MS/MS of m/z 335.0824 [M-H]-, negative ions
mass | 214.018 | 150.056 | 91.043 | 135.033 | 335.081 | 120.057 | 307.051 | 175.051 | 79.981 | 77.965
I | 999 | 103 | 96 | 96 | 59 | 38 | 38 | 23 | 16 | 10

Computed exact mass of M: 336.0892
Possible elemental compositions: C14H16N4O4S (+1.3 ppm), C15H12N8S (-2.6 ppm), C11H22F2O5S2 (+6.0 ppm), C10H18ClN6O3P (+9.0 ppm), C9H20ClF2N4O3P (-9.8 ppm); 94 CHNOPSFCl formulas within 10 ppm
State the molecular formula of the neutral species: C14H16N4O4S
Determine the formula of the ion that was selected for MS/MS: C14H15N4O4S-
What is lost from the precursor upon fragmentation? C2H4 (ethylene) to 307.051
Annotated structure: COC(=O)c1cccc(S(=O)(=O)NC2(c3nnc[nH]3)CCC2)c1
Which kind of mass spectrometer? Bruker timsTOF Pro 2
Collision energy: stepped 20/40/60 eV
Collision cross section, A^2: 175.3
